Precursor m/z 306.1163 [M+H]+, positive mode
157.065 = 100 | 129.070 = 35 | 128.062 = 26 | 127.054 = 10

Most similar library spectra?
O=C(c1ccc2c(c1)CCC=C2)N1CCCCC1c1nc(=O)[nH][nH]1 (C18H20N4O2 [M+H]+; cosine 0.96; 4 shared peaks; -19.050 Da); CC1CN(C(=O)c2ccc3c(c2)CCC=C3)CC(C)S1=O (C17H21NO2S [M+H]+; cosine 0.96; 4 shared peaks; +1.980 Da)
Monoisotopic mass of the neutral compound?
305.1086
Based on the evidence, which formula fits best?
C16H19NO3S
Proposed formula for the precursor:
C16H20NO3S+
Can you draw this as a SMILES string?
CS(=O)(=O)C1CCN(C(=O)c2ccc3c(c2)CCC=C3)C1
Which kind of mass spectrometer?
Bruker timsTOF Pro 2
Collision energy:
40 eV
Collision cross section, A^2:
171.2
